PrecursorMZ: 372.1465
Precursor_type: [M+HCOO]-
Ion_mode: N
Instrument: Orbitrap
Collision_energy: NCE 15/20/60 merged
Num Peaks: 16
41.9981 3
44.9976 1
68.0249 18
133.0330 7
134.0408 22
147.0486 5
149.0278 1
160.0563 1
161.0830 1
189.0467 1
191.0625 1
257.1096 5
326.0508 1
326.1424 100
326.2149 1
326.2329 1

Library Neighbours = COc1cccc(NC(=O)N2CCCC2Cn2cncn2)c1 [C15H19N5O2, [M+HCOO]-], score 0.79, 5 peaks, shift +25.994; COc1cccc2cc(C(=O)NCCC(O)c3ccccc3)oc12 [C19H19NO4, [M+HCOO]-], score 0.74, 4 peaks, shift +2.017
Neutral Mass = 327.1495
Formula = C17H18FN5O
Smiles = O=C(c1cc2cc(F)ccc2[nH]1)N1CCCC(Cn2ccnn2)C1
